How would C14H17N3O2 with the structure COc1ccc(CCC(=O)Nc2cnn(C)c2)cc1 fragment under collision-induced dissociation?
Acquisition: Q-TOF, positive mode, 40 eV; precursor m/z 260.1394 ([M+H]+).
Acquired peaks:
strong (>30%): 121.0652 [C8H9O+]
medium (5-30%): 77.0389 [C6H5+] 91.0545 [C7H7+]
weak (<5%): 78.0460 [C6H6+]
